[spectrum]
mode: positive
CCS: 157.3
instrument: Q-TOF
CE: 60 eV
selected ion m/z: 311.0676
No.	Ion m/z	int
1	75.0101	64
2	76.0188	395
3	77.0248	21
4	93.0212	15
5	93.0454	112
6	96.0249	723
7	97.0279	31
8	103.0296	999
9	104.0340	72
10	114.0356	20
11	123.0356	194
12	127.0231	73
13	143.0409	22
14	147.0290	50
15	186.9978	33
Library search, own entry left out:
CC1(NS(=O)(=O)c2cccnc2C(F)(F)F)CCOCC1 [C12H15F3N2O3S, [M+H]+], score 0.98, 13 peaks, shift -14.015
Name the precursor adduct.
[M+H]+
Formulas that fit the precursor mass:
C11H13F3N2O3S (+1.4 ppm), C11H16ClF5S (+7.0 ppm), C21H10O3 (-8.6 ppm); 78 CHNOPSFCl formulas within 10 ppm
Formula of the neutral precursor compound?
C11H13F3N2O3S
Which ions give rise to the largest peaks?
75.0101 C5HN+
What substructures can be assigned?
sulfonamide; pyridine; trifluoromethyl
Putative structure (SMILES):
CC1(NS(=O)(=O)c2cccnc2C(F)(F)F)CCOC1
